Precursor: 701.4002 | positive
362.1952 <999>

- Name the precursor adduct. [2M+Na]+
- Neutral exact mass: 339.2059
- Which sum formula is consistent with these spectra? C19H25N5O
- Which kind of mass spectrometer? Bruker timsTOF Pro 2
- Collision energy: 20/40/60 eV combined
- CCS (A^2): 262.4
